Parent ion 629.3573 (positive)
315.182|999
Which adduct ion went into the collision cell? [2M+H]+
Monoisotopic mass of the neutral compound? 314.1743
Molecular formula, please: C17H22N4O2
Assign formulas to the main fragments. 315.182 C17H23N4O2+
Which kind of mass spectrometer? Bruker timsTOF Pro 2
Which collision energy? 20 eV
Collision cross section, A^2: 248.7
